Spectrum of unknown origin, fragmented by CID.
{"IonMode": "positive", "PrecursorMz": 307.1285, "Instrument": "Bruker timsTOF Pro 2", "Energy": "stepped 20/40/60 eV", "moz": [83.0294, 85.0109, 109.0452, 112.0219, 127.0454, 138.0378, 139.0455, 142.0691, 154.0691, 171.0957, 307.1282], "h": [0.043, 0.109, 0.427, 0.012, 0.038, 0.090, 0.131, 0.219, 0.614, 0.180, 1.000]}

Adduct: [M+H]+
Formula: C16H19FN2OS
Smiles: CC(C)c1nc(CCNC(=O)Cc2ccc(F)cc2)cs1
Name: 2-(4-fluorophenyl)-N-{2-[2-(propan-2-yl)-1,3-thiazol-4-yl]ethyl}acetamide
